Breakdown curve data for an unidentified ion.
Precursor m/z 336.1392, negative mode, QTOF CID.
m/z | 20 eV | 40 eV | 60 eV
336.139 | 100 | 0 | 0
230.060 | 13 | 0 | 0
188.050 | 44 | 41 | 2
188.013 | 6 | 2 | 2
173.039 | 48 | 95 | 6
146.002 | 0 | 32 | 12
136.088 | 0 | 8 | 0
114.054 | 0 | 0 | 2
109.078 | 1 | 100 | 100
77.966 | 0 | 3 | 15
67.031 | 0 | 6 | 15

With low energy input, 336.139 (C16H22N3O3S-) is the prominent product ion; with high energy input, 109.078 (C6H9N2-) is.
Question: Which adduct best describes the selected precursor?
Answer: [M-H]-
Question: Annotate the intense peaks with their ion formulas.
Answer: 230.060 C8H12N3O3S-; 188.050 C6H10N3O2S-; 173.039 C6H9N2O2S-; 146.002 C3H4N3O2S-; 109.078 C6H9N2-; 77.966 NO2S-; 67.031 C3H3N2-
Question: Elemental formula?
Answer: C16H23N3O3S
Question: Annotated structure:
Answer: CC(c1ccccc1)C(CO)NS(=O)(=O)c1cn(C(C)C)cn1
